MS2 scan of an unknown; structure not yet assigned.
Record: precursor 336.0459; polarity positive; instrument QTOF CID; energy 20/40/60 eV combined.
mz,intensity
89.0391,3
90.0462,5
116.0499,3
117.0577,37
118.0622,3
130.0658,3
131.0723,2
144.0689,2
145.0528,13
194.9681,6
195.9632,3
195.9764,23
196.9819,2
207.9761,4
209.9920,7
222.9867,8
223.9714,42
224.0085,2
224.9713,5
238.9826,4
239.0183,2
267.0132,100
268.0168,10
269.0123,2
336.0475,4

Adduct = [M+H]+
Neutral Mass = 335.0382
Precursor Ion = C13H15BrN5O+
Fragments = 267.0132 C11H12BrN2O+, 238.9826 C9H8BrN2O+, 223.9714 C9H7BrNO+, 222.9867 C9H8BrN2+, 207.9761 C9H7BrN+, 195.9764 C8H7BrN+, 194.9681 C8H6BrN+, 117.0577 C8H7N+
Formula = C13H14BrN5O
Rdbe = 9
Groups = amide; pyridine; aryl bromide
Name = 5-bromo-2-cyclopropyl-N-[2-(1H-1,2,3-triazol-1-yl)ethyl]pyridine-3-carboxamide
Smiles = c1cnnn1CCNC(=O)c1cc(Br)cnc1C1CC1
